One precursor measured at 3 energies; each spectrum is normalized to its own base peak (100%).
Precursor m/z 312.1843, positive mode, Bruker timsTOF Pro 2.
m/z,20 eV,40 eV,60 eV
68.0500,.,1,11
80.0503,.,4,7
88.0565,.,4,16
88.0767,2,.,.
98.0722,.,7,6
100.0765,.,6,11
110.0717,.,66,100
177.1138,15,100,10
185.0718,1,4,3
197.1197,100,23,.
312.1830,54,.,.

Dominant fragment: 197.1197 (C9H14FN4+) at low energy, 110.0717 (C5H8N3+) at high energy.
PRECURSOR_TYPE: [M+H]+. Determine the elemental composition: C14H22FN5O2. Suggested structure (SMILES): CCc1nc(CN2CC(F)CC2C(=O)N2CCOCC2)n[nH]1.
